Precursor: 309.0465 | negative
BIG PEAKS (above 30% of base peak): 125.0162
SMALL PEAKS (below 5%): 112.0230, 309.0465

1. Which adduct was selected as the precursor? [M-H]-
2. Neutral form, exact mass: 310.0543
3. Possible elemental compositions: C12H8F6N2O (-1.0 ppm), C14H15ClN2O2S (-1.6 ppm), C13H20Cl2O2S (-7.5 ppm); 82 CHNOPSFCl formulas within 10 ppm
4. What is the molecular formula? C14H15ClN2O2S
5. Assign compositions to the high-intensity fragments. 125.0162 C7H6Cl-
6. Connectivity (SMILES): Cc1ncc(CN(C)Cc2cccc(C(=O)O)c2Cl)s1
7. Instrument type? Bruker timsTOF Pro 2
8. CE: 20/40/60 eV combined
9. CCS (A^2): 179.1
